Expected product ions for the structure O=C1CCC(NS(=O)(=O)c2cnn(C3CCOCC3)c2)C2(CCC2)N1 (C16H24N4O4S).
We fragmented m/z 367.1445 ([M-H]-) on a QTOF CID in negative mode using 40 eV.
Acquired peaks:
ABUNDANT (over 30%): 151.088 [C8H11N2O-] / 230.060 [C8H12N3O3S-] | LESS ABUNDANT (5 to 30%): 77.965 [NO2S-] / 82.029 [C4H4NO-] / 215.050 [C8H11N2O3S-] / 367.144 [C16H23N4O4S-] | LOW ABUNDANCE (up to 5%): 204.113 / 215.060 [C7H11N4O2S-]
